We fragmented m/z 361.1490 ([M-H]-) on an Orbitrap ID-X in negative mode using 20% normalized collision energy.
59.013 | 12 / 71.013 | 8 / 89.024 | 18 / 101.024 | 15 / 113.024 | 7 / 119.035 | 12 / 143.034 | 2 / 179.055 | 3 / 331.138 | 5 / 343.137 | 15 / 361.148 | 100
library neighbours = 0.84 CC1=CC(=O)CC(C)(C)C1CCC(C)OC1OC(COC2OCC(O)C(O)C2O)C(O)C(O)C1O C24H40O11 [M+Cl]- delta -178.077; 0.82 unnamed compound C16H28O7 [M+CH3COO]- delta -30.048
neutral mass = 362.1577
formula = C16H26O9
precursor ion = C16H25O9-
fragments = 343.137 C16H23O8-, 331.138 C15H23O8-, 119.035 C4H7O4-, 113.024 C5H5O3-, 101.024 C4H5O3-, 89.024 C3H5O3-, 71.013 C3H3O2-, 59.013 C2H3O2-
smiles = CC1=C(COC2OC(CO)C(O)C(O)C2O)C(C(CO)C(=O)O)CC1
